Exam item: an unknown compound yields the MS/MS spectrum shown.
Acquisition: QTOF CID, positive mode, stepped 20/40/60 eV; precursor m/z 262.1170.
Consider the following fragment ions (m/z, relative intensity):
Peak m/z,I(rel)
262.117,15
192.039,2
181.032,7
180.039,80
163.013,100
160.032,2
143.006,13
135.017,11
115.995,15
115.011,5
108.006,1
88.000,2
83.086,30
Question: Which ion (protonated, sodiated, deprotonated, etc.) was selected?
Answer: [M+H]+
Question: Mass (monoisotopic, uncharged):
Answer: 261.1089
Question: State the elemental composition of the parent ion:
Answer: C11H15F3N3O+
Question: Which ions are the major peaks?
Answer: 180.039 C5H5F3N3O+, 163.013 C5H2F3N2O+, 83.086 C6H11+
Question: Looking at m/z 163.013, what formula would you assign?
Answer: C5H2F3N2O+
Question: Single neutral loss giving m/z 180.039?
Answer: C6H10
Question: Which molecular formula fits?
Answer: C11H14F3N3O
Question: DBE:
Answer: 5
Question: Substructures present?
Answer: amide, imidazole, trifluoromethyl
Question: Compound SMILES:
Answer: CC1(C)CCC1NC(=O)c1nc[nH]c1C(F)(F)F
